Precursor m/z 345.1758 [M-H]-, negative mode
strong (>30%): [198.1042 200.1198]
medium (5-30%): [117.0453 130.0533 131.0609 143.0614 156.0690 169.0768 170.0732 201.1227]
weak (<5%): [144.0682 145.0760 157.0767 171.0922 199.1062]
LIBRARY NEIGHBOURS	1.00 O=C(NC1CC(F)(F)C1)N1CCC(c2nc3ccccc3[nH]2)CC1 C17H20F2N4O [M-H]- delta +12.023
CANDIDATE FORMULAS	C18H26N4OS (+1.0 ppm), C17H30O5S (+4.9 ppm), C12H28F2N4O3S (-5.6 ppm), C9H25F2N8O2P (+7.1 ppm); 40 CHNOPSFCl formulas within 10 ppm
FORMULA	C18H26N4OS
SMILES	CCC(CSC)NC(=O)N1CCC(c2nc3ccccc3[nH]2)CC1
INSTRUMENT	Bruker timsTOF Pro 2
COLLISION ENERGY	60 eV
CCS	192.4
